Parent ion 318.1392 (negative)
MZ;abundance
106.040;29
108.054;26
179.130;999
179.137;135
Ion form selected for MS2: [M-H]-
Formula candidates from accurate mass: C15H21N5OS (-0.6 ppm), C7H23ClFN9S (-1.5 ppm), C20H18FN3 (-6.3 ppm); 32 CHNOPSFCl formulas within 10 ppm
Which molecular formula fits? C15H21N5OS
Fragment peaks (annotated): 179.130 C9H15N4-
Compound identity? 4-ethyl-3-(1H-imidazol-2-yl)-N-[(thiophen-3-yl)methyl]piperazine-1-carboxamide
Annotated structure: C1C(c2ncc[nH]2)N(CC)CCN1C(=O)NCc1ccsc1
Instrument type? Bruker timsTOF Pro 2
Which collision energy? 40 eV
CCS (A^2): 175.6
